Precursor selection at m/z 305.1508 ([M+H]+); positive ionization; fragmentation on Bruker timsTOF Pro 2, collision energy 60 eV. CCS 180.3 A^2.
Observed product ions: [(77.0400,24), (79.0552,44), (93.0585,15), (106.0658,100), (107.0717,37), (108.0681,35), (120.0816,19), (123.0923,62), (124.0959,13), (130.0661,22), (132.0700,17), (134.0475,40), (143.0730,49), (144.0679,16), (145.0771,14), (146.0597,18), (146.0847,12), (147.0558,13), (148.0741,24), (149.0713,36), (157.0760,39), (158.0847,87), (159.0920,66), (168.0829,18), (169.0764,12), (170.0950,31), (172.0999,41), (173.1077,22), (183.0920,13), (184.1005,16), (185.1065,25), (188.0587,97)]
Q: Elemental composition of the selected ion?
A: C16H21N2O4+
Q: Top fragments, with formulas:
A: 188.0587 C10H8N2O2+, 172.0999 C11H12N2+, 159.0920 C10H11N2+, 158.0847 C10H10N2+, 157.0760 C10H9N2+, 123.0923 C7H11N2+, 106.0658 C7H8N+, 79.0552 C6H7+
Q: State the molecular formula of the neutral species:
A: C16H20N2O4
Q: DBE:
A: 8
Q: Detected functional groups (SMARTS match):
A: carboxylic acid; amide; benzene ring
Q: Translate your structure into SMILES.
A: N(C)(C(C)=O)c1cccc(NC(=O)C2(C(=O)O)CCCC2)c1
